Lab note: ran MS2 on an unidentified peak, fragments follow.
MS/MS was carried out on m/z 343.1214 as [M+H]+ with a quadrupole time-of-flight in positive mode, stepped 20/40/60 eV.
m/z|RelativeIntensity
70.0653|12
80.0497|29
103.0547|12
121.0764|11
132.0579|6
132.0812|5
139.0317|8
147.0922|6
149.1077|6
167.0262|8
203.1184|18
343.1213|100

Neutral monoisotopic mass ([M+H]+): 343.1214 - 1.0073 = 342.1141 Da
Neutral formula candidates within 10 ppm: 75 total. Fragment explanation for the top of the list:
C12H19ClN8S -0.2 ppm, 100%
C14H16F2N4O4 +0.5 ppm, 100%
C19H19ClN2O2 +1.8 ppm, 100%
C18H19N2O3P +2.3 ppm, 100%
C14H20Cl2N6 +4.3 ppm, 100%
C14H20Cl2N6 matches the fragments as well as C19H19ClN2O2; still, the formula is C19H19ClN2O2 (+1.8 ppm, RDBE 11).
Identify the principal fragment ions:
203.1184 C12H15N2O+, loss of C7H5ClO
167.0262 C9H8ClO+, loss of C10H12N2O
139.0317 C8H8Cl+, loss of C11H12N2O2
121.0764 C7H9N2+, loss of C12H11ClO2
103.0547 C8H7+, loss of C11H13ClN2O2
80.0497 C5H6N+, loss of C14H14ClNO2
70.0653 C4H8N+, loss of C15H12ClNO2; pyrrolinium (proline/pyrrolidine immonium)
Interpreted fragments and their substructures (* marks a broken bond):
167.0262 *C1COc2ccc(Cl)cc2C1
80.0497 *c1ccncc1
70.0653 *C1CCCN1*
The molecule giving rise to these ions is O=C(C1COc2ccc(Cl)cc2C1)N1CCCC1c1ccncc1 (C19H19ClN2O2).
The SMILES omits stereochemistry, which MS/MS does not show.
